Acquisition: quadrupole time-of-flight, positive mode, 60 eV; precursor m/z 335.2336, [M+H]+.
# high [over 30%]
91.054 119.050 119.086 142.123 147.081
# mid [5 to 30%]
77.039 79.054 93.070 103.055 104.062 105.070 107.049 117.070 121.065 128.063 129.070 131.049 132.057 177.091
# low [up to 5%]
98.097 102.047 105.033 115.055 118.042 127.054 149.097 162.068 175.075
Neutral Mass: 334.2256
Precursor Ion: C19H31N2O3+
Fragments: 147.081 C10H11O+; 142.123 C8H16NO+; 121.065 C8H9O+; 119.086 C9H11+; 119.050 C8H7O+; 117.070 C9H9+; 91.054 C7H7+; 77.039 C6H5+
Diagnostic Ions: 91.054 = benzyl/tropylium; 77.039 = phenyl
Formula: C19H30N2O3
Rdbe: 6
Groups: alcohol, methoxy, secondary amine, tertiary amine, benzene ring, piperidine
Smiles: COc1cc2c(cc1CNCC1CCN(CCO)CC1)OC(C)C2
